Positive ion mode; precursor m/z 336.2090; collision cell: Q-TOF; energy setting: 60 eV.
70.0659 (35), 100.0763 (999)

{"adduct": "[M+H]+", "neutral_mass": "335.2009", "formula": "C18H26FN3O2", "fragments": "100.0763 C5H10NO+, 70.0659 C4H8N+", "diagnostic_ions": "100.0763 = methylene-morpholinium", "groups": "amide, tertiary amine, benzene ring, piperazine, morpholine, aryl fluoride", "smiles": "O=C(CN1CCOCC1)N1CCN(CCc2ccccc2F)CC1"}
